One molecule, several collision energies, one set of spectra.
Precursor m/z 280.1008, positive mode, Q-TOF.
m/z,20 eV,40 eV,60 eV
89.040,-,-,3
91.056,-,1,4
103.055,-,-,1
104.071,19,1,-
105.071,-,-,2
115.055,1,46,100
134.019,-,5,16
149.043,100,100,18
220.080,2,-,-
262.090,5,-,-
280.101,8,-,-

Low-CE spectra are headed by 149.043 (C9H9S+); high-CE spectra are headed by 115.055 (C9H7+).
Q: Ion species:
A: [M+H]+
Q: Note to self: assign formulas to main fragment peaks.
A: 149.043 C9H9S+, 134.019 C8H6S+, 115.055 C9H7+, 104.071 C4H10NO2+
Q: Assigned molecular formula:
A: C14H17NO3S
Q: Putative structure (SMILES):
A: CN(CCC(=O)O)C(=O)C1SCCc2ccccc21
Q: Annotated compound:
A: 3-[1-(3,4-dihydro-1H-2-benzothiopyran-1-yl)-N-methylformamido]propanoic acid
